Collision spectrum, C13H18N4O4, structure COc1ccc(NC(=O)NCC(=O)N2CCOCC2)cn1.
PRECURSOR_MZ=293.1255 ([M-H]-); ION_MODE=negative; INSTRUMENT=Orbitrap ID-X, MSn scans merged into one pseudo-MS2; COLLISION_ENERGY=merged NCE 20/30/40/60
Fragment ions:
108.033 / 999 C5H4N2O- | 169.061 / 368 C7H9N2O3- | 123.056 / 292 C6H7N2O- | 100.004 / 68 | 72.009 / 65 | 111.056 / 63 C5H7N2O- | 141.067 / 62 C6H9N2O2- | 293.125 / 52 C13H17N4O4- |
206.057 / 34 C9H8N3O3- | 41.998 / 30 CNO-
